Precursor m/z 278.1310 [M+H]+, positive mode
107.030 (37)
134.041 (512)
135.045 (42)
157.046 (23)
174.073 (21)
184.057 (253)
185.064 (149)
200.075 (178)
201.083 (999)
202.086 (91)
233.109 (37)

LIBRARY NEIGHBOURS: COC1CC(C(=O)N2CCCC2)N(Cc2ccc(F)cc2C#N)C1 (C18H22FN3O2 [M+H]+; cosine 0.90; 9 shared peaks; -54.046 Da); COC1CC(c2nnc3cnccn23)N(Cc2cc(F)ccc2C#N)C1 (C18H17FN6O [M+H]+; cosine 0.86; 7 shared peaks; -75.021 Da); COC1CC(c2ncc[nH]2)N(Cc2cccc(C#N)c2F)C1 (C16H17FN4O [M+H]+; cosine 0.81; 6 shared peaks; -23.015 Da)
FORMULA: C14H16FN3O2
SMILES: COC1CC(C(N)=O)N(Cc2cc(F)ccc2C#N)C1
INSTRUMENT: Bruker timsTOF Pro 2
COLLISION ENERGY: 40 eV
CCS: 160.3
